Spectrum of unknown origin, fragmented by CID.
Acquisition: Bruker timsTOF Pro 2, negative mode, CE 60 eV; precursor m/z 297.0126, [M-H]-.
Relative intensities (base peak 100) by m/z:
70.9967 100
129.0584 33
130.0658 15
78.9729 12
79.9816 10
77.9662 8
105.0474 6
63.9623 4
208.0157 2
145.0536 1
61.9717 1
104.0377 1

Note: [M-H]- assumed; M = 297.0126 + 1.0073 = 298.0199 Da.
With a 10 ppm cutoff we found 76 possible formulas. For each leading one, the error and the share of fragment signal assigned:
C10H10N4O3S2 +1.5 ppm, 100%
C7H11FN4O4S2 -2.3 ppm, 100%
C8H15N2O4PS2 -4.1 ppm, 100%
C7H8F2N4O5S +5.1 ppm, 100%
Equal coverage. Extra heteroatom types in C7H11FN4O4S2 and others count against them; C10H10N4O3S2 stands (+1.5 ppm, RDBE 8).
Key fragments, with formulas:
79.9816 H2NO2S-, loss of C10H7N3OS
78.9729 HNO2S-, loss of C10H8N3OS
77.9662 NO2S-, loss of C10H9N3OS
63.9623 O2S-, loss of C10H9N4OS
In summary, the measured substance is c1cc(S(N)(=O)=O)ccc1NC(=O)c1snnc1C, of composition C10H10N4O3S2.
Positional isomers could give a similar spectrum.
